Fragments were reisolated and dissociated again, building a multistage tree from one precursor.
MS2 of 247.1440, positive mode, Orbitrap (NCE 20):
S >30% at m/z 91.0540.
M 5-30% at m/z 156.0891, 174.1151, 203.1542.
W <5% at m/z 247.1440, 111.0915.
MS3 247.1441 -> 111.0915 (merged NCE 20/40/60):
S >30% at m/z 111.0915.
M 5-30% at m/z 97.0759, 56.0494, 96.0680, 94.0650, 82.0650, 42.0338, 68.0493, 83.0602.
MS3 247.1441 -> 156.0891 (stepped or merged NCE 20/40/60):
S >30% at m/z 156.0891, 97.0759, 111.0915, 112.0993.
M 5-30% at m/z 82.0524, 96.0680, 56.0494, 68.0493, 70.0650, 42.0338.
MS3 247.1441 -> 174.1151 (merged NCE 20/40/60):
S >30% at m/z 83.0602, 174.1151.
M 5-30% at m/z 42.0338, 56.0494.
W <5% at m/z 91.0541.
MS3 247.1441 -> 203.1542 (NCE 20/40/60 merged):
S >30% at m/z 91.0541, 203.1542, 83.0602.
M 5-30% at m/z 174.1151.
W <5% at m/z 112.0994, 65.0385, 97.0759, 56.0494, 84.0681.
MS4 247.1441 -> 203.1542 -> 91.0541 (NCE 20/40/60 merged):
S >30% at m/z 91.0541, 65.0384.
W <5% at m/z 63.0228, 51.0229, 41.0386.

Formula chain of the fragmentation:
C14H19N2O2+ -(C8H8O2)-> C6H11N2+
C14H19N2O2+ -(C7H7)-> C7H12N2O2+
C14H19N2O2+ -(C3H5O2)-> C11H14N2+
C14H19N2O2+ -(CO2)-> C13H19N2+ -(C6H12N2)-> C7H7+
Question: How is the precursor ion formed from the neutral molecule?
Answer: [M+H]+
Question: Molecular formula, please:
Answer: C14H18N2O2
Question: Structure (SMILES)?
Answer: c1(COC(=O)N2CCNC3(CC3)C2)ccccc1
